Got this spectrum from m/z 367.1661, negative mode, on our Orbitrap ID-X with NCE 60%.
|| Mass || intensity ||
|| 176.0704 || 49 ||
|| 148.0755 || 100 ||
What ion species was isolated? [M-H]-
Possible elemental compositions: C19H26F2N2OS (0.0 ppm), C21H24N2O4 (-0.6 ppm), C13H26ClFN6O3 (-1.4 ppm), C14H26F6N2S (+3.5 ppm); 33 CHNOPSFCl formulas within 5 ppm
Which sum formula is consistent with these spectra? C21H24N2O4
Give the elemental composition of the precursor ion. C21H23N2O4-
RDBE: 11
Class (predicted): Ethers
Proposed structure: CC1(C)OC(C(=O)NCc2ccccc2)C(C(=O)NCc2ccccc2)O1
